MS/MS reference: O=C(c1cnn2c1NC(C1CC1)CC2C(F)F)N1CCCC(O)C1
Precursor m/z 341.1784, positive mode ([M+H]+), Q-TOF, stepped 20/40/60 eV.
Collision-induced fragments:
+++ (30-100%): m/z 240.095 [C11H12F2N3O+]	341.181 [C16H23F2N4O2+]
++ (5-30%): m/z 84.081 [C5H10N+]	102.092 [C5H12NO+]	162.067	263.151 [C13H19N4O2+]
+ (0-5%): m/z 91.055 [C7H7+]	109.045 [C7H6F+]	110.036	111.061	120.056 [C6H6N3+]	198.048 [C8H6F2N3O+]
